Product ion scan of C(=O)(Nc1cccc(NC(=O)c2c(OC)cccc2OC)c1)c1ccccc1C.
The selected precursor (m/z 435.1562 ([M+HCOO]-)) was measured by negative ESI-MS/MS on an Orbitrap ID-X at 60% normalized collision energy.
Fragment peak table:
(41.998, 6) (CNO-)
(44.998, 24)
(91.055, 3) (C7H7-)
(93.034, 4) (C6H5O-)
(108.021, 20)
(121.029, 4) (C7H5O2-)
(123.044, 8) (C7H7O2-)
(133.040, 11) (C7H5N2O-)
(135.008, 5)
(137.060, 2) (C8H9O2-)
(159.019, 16) (C8H3N2O2-)
(233.071, 2) (C15H9N2O-)
(251.082, 100) (C15H11N2O2-)
